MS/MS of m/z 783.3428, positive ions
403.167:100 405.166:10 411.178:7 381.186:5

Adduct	[2M+Na]+
Neutral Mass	380.1770
Formula	C19H28N2O4S
Smiles	C(CC(=O)N1CCCCCC1c1ccc(OC)cc1)N1CCCS1(=O)=O
Instrument	Bruker timsTOF Pro 2
Collision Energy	20/40/60 eV combined
Ccs	266.2
